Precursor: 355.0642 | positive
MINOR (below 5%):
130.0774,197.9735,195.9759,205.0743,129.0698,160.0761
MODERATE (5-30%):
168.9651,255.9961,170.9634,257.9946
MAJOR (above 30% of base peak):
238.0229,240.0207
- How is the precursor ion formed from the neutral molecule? [M+H]+
- Which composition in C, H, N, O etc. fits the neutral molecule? C15H19BrN2O3
- Peak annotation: 255.9961 C10H11BrNO2+; 238.0229 C11H13BrN+; 168.9651 C7H6Br+
- Output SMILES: CN(CC(=O)O)C(=O)C(c1cccc(Br)c1)N1CCCC1
- So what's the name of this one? 2-[2-(3-bromophenyl)-N-methyl-2-(pyrrolidin-1-yl)acetamido]acetic acid
- Which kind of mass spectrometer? Bruker timsTOF Pro 2
- Energy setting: 40 eV
- CCS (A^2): 173.2
